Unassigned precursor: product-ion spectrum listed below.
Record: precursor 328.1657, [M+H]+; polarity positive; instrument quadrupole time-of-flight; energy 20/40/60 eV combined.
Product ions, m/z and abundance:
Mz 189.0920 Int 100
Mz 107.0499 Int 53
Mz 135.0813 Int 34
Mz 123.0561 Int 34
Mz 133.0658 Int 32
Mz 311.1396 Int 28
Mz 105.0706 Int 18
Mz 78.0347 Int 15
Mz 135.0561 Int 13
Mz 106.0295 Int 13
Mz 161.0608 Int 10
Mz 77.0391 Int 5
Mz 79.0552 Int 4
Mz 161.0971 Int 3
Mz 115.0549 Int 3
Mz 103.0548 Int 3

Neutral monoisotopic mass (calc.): 327.1583. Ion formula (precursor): C18H22N3O3+. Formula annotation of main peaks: 189.0920 C12H13O2+, 135.0813 C9H11O+, 133.0658 C9H9O+, 123.0561 C6H7N2O+, 107.0499 C7H7O+. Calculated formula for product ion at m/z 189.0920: C12H13O2+. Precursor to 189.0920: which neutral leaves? C6H9N3O. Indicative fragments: 107.0499 = hydroxybenzyl; 77.0391 = phenyl. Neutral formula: C18H21N3O3. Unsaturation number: 10. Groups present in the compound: amide, benzene ring, pyridine. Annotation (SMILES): CCOc1ccc(CC(CNC(=O)c2ccccn2)C(N)=O)cc1.
